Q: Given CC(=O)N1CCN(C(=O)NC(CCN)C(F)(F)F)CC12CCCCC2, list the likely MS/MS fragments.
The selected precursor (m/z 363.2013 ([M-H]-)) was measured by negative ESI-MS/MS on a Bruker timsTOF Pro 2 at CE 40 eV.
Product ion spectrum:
101.072 : 6 = C4H9N2O-; 138.092 : 24 = C8H12NO-; 147.038 : 9 = C5H5F2N2O-; 153.139 : 3 = C9H17N2-; 193.134 : 4 = C11H17N2O-; 195.151 : 100 = C11H19N2O-
CCS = 182.9
